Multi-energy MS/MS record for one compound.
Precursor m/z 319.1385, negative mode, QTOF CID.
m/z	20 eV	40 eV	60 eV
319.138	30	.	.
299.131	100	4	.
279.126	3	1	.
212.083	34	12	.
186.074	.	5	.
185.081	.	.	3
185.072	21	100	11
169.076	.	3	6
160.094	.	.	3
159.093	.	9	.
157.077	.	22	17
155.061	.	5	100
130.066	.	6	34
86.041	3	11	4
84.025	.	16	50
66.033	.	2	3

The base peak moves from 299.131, C16H16FN4O-, at the lowest energy to 155.061, C10H7N2-, at the highest.
Precursor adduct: [M-H]-
Exercise: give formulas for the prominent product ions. 299.131 C16H16FN4O-; 212.083 C12H10N3O-; 185.072 C11H9N2O-; 157.077 C10H9N2-; 155.061 C10H7N2-; 86.041 C4H5FN-; 84.025 C4H3FN-
Based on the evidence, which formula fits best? C16H18F2N4O
Annotated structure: Cc1ccc(-n2cc(NC(=O)N3CCC(F)(F)C3)cn2)c(C)c1
What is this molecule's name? N-[1-(2,4-dimethylphenyl)-1H-pyrazol-4-yl]-3,3-difluoropyrrolidine-1-carboxamide
